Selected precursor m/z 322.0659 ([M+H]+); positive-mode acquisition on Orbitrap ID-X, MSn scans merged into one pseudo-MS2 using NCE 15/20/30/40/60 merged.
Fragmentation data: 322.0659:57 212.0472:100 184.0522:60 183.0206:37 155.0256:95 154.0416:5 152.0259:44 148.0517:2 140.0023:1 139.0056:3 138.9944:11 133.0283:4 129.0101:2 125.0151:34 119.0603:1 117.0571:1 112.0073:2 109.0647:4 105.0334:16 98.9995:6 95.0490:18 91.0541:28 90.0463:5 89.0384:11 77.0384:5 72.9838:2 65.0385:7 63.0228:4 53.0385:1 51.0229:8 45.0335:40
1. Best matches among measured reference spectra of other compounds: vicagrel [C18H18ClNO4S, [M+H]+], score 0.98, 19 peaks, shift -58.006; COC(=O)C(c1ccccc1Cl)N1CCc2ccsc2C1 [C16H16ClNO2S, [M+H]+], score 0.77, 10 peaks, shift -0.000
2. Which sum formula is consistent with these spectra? C16H16ClNO2S
3. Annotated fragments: 212.0472 C10H11ClNO2+; 184.0522 C9H11ClNO+; 183.0206 C9H8ClO2+; 155.0256 C8H8ClO+; 152.0259 C8H7ClN+; 125.0151 C7H6Cl+; 91.0541 C7H7+; 45.0335 C2H5O+
4. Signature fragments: 125.0151 = chlorobenzyl, 91.0541 = benzyl/tropylium
5. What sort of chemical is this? Organic acids and derivatives > Carboxylic acids and derivatives > Amino acids, peptides, and analogues
6. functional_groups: ester; methoxy; tertiary amine; benzene ring; thiophene; aryl chloride
7. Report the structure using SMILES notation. COC(=O)C(c1ccccc1Cl)N1CCc2sccc2C1
8. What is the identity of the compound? clopidogrel
